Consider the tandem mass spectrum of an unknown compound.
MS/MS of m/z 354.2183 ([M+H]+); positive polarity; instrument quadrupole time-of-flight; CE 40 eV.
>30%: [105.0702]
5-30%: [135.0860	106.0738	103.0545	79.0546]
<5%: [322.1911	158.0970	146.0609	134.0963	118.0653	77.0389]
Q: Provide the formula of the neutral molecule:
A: C21H27N3O2
Q: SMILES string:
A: CCN1C(=O)CC(CNCc2cccc(COC)c2)C1c1cccnc1
